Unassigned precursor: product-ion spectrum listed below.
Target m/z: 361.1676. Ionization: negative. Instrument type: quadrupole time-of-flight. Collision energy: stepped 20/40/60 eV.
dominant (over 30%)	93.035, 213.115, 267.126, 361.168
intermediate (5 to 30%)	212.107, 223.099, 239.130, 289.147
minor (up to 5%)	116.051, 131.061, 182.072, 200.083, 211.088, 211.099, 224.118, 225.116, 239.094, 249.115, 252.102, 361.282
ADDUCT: [M-H]-
NEUTRAL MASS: 362.1743
FORMULA: C21H22N4O2
GROUPS: amide; benzene ring
SMILES: Cc1ccc(NC(=O)C(C)Oc2ccccc2)c(-c2nc(C3CC3)n[nH]2)c1
